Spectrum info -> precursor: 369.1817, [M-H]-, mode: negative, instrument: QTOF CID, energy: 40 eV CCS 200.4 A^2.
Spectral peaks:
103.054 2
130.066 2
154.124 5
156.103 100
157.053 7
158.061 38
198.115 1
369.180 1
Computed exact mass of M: 370.1893. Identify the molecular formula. C21H26N2O4. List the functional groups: carboxylic acid; amide; benzene ring; piperidine. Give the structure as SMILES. O=C(O)CCC1CCCN(C(=O)CCCc2ncc(-c3ccccc3)o2)C1.
